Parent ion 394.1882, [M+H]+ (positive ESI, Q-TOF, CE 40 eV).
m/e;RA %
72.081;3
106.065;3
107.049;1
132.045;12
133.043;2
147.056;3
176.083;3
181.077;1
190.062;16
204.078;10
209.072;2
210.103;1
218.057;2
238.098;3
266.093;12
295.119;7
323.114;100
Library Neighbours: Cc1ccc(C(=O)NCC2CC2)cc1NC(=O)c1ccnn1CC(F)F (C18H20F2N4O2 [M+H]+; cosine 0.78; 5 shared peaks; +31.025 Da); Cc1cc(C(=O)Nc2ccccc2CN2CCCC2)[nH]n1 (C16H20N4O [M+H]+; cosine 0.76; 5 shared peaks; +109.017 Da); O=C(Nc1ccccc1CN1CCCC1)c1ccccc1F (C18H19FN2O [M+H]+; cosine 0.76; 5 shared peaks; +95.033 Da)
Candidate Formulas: C12H25FN9O3P (+1.8 ppm), C21H23N5O3 (+2.1 ppm), C13H28ClN9OS (-4.3 ppm), C13H24FN7O6 (+9.4 ppm); 82 CHNOPSFCl formulas within 10 ppm
Formula: C21H23N5O3
Fragments: 323.114 C17H15N4O3+; 295.119 C16H15N4O2+; 190.062 C9H8N3O2+; 176.083 C9H10N3O+; 132.045 C8H6NO+; 72.081 C4H10N+
Smiles: Cn1c(=O)c2ccc(C(=O)Nc3ccccc3CN3CCCC3)nc2n(C)c1=O
